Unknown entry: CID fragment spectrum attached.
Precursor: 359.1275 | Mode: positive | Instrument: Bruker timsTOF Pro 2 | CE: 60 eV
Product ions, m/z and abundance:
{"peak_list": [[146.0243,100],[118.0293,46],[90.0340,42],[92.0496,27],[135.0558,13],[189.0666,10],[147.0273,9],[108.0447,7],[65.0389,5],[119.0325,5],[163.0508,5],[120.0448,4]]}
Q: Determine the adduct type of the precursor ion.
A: [M+H]+
Q: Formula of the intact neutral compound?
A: C18H19ClN4O2
Q: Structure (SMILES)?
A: NC(=O)Nc1cccc(C(=O)N2CCNCC2c2cccc(Cl)c2)c1
